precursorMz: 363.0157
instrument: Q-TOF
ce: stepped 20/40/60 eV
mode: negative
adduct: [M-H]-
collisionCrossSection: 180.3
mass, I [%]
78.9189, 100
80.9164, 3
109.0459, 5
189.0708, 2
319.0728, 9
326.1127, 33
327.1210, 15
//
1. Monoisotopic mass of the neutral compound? 364.0223
2. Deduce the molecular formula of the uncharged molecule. C16H14BrFN2O2
3. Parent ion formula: C16H13BrFN2O2-
4. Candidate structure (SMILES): CC(=O)Nc1ccc(CNC(=O)c2cc(F)ccc2Br)cc1
